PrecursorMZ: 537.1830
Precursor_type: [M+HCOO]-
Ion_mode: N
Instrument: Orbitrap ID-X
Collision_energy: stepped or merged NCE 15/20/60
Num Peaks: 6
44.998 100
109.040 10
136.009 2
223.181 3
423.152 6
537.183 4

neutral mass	492.1865
candidate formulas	C23H35ClF2N2OS2 (+0.1 ppm), C14H30ClFN8O8 (-2.3 ppm), C12H29ClF4N8O6 (+2.7 ppm), C23H32N4O4S2 (-3.5 ppm), C18H38ClN2O7PS (+4.5 ppm); 162 CHNOPSFCl formulas within 5 ppm
formula	C23H32N4O4S2
fragments	423.152 C19H27N4O3S2-; 109.040 C5H5N2O-
groups	amide, sulfonamide, piperidine, thiophene
smiles	c1(-c2noc(C3CC3)n2)cc(S(=O)(=O)N2CCC(C(=O)NC3CCC(C)CC3)CC2)c(C)s1
